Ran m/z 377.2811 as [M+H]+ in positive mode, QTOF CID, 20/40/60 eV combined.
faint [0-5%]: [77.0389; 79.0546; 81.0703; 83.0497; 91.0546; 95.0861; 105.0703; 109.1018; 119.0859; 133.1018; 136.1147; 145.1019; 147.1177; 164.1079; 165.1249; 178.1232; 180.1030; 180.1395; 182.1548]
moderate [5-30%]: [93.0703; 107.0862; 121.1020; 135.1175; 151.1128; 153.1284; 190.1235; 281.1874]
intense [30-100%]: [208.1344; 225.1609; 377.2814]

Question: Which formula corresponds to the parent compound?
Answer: C22H36N2O3
Question: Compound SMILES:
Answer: O=C(NC1CCOC2(CCCCC2)C1)N1CC2(CCOCC2)C2CCCC21
